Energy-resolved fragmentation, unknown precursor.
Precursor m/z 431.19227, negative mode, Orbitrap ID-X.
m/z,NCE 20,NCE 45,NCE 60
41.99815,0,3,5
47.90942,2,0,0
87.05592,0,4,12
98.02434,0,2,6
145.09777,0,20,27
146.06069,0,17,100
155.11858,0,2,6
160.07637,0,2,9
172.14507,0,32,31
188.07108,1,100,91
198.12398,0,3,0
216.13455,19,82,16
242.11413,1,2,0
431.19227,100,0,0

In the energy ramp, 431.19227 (C21H27N4O6-) starts as the base peak and 146.06069 (C9H8NO-) ends as it.
ADDUCT	[M-H]-
FRAGMENTS	216.13455 C9H18N3O3-, 188.07108 C11H10NO2-, 172.14507 C8H18N3O-, 146.06069 C9H8NO-, 145.09777 C6H13N2O2-, 87.05592 C3H7N2O-
FORMULA	C21H28N4O6
NAME	D-Ala-Lys-AMCA
SMILES	OC(=O)C(CCCCNC(=O)Cc1c(C)c2ccc(N)cc2oc1=O)NC(=O)C(C)N
